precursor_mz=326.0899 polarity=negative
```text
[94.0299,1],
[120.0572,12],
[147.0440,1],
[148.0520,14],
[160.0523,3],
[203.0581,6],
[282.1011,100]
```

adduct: [M-H]-
formula: C15H13N5O4
groups: carboxylic acid, amide, pyridine, furan
smiles: O=C(O)c1cccc(C(=O)NCCc2nnc(-c3ccco3)[nH]2)n1
name: 6-({2-[5-(furan-2-yl)-4H-1,2,4-triazol-3-yl]ethyl}carbamoyl)pyridine-2-carboxylic acid
instrument: Bruker timsTOF Pro 2
collision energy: 20/40/60 eV combined
ccs: 171.8
